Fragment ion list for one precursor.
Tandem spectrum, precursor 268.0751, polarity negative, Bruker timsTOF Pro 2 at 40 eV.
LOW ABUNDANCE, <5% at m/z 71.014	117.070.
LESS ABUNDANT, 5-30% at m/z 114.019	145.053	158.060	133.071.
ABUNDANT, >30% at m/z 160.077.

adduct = [M-H]-
formula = C13H16ClNO3
smiles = CC(NC(=O)C(C)(C)c1ccccc1Cl)C(=O)O
name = (2S)-2-[2-(2-chlorophenyl)-2-methylpropanamido]propanoic acid
